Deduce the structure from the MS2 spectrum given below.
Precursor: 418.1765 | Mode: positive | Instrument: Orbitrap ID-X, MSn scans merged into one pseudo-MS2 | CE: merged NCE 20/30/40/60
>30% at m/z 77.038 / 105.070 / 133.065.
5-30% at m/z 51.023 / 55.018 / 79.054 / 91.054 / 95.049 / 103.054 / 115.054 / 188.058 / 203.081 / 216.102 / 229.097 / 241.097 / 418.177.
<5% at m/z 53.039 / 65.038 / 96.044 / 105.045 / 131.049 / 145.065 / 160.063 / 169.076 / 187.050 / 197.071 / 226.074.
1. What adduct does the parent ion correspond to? [M+H]+
2. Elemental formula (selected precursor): C24H24N3O4+
3. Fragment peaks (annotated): 133.065 C9H9O+; 105.070 C8H9+; 103.054 C8H7+; 79.054 C6H7+; 77.038 C6H5+
4. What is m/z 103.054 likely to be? C8H7+
5. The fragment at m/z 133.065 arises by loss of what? C15H15N3O3
6. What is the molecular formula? C24H23N3O4
7. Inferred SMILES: COc1ccccc1-c1ccc(=O)n(C2CN(C(=O)C3OCCc4ccccc43)C2)n1
